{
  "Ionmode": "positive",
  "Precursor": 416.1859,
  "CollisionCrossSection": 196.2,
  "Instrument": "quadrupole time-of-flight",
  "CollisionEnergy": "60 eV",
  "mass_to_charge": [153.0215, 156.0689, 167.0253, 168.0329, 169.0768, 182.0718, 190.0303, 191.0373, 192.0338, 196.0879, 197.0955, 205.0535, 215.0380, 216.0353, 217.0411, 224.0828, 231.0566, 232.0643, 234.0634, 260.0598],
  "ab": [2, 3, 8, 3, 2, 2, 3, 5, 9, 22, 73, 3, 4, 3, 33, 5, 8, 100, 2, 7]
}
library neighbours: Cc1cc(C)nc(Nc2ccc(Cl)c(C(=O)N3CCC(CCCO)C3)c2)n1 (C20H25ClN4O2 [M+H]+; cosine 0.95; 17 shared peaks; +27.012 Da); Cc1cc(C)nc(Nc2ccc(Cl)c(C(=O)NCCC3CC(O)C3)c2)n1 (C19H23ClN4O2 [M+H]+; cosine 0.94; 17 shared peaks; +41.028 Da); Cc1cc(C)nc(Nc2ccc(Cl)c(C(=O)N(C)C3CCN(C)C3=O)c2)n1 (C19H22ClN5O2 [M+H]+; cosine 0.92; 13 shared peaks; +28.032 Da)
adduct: [M+H]+
formula: C21H26ClN5O2
fragments: 232.0643 C12H11ClN3+; 217.0411 C13H10ClO+; 196.0879 C11H15ClN+
smiles: CNC(=O)CC1CCN(C(=O)c2cc(Nc3nc(C)cc(C)n3)ccc2Cl)CC1
